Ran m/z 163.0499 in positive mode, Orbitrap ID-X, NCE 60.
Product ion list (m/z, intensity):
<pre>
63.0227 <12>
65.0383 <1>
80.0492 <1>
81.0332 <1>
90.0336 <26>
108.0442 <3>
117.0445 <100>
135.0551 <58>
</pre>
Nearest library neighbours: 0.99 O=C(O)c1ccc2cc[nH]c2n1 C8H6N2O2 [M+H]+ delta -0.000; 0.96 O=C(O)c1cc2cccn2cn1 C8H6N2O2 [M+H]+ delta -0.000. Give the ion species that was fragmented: [M+H]+. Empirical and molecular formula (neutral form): C8H6N2O2. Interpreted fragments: 135.0551 C7H7N2O+, 117.0445 C7H5N2+. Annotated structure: O=C(O)c1ccc2[nH]ccc2n1.
